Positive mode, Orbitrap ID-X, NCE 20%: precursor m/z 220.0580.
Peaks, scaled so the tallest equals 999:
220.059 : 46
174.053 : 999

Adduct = [M+H]+
Neutral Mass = 219.0507
Precursor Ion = C9H9F3NO2+
Fragments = 174.053 C8H7F3N+
Neutral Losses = CH2O2 (formic acid (or H2O + CO)) to 174.053
Formula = C9H8F3NO2
Rdbe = 5
Groups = carboxylic acid; aniline nitrogen; benzene ring; trifluoromethyl
Smiles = O=C(O)CNc1cccc(C(F)(F)F)c1
